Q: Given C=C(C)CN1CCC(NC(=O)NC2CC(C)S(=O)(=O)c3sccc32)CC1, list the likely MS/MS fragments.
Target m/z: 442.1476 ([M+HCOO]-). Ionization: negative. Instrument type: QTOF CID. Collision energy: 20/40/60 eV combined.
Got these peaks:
STRONG: 152.0539 [C8H10NS-] / 396.1422 [C18H26N3O3S2-] | MEDIUM: 82.9952 [C4H3S-] / 332.1802 [C18H26N3OS-] / 442.1468 | WEAK: 146.9580 [C4H3O2S2-]
CCS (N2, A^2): 209.8
